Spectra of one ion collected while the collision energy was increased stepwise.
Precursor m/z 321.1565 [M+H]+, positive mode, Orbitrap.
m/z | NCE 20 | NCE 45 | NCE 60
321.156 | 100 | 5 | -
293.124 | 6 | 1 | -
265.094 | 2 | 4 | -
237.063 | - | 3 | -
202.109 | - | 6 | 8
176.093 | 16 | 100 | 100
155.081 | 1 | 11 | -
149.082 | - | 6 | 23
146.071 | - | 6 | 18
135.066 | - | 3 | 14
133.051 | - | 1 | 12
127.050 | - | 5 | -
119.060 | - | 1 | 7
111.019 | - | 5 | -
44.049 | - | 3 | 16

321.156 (C16H17N8+) is most intense at low collision energy but is overtaken by 176.093 (C8H10N5+) at high collision energy.
- Molecular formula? C16H16N8
- Output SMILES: N1(c2cnccc2C#N)CCN(c2ncnc3c2ncn3C)CC1
